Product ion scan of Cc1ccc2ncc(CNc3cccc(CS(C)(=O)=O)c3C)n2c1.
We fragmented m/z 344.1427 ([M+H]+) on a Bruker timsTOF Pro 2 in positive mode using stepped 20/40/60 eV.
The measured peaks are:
- Large [30-100%]: 145.077 [C9H9N2+] 146.084 [C9H10N2+] 158.097 344.144 [C18H22N3O2S+]
- Medium [5-30%]: 92.050 109.076 133.077 [C8H9N2+] 157.089 160.088 [C9H10N3+] 247.123 [C17H15N2+] 264.150 [C17H18N3+] 265.157 [C17H19N3+]
CCS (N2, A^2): 170.7
